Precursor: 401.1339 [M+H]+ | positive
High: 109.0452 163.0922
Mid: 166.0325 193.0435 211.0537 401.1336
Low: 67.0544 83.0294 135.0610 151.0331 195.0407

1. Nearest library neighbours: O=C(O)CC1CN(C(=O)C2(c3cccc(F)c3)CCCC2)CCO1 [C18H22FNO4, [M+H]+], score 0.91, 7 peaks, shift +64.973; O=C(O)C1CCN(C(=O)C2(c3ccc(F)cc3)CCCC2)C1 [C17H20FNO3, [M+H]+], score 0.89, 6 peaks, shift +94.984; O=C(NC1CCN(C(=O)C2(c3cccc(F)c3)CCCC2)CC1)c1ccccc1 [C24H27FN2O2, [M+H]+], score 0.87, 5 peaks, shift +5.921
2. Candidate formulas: C21H21FN2O3S (+2.3 ppm), C14H26Cl2N4O5 (-3.5 ppm), C8H21Cl2F3N10O (+9.3 ppm); 169 CHNOPSFCl formulas within 10 ppm
3. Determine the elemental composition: C21H21FN2O3S
4. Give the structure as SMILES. Cc1sc2nc(COC(=O)C3(c4ccccc4F)CCCC3)[nH]c(=O)c2c1C
5. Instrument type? Bruker timsTOF Pro 2
6. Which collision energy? 20/40/60 eV combined
7. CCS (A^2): 191.3
